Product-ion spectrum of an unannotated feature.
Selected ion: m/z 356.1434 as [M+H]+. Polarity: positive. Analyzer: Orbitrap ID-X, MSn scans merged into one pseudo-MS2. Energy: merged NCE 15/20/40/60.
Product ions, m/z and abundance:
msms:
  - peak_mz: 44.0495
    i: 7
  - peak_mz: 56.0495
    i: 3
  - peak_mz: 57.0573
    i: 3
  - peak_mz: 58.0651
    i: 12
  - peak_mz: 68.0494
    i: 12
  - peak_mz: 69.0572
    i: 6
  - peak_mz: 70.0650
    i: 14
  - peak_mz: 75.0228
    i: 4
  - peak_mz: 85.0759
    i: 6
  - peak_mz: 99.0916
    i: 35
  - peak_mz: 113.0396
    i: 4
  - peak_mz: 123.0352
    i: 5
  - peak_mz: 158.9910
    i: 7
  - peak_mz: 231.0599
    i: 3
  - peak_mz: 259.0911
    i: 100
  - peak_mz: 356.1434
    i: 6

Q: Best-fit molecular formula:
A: C16H22FN3O3S
Q: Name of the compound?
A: N-cyclobutyl-4-(4-fluorobenzenesulfonyl)-1,4-diazepane-1-carboxamide
Q: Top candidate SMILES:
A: O=C(NC1CCC1)N1CCCN(S(=O)(=O)c2ccc(F)cc2)CC1
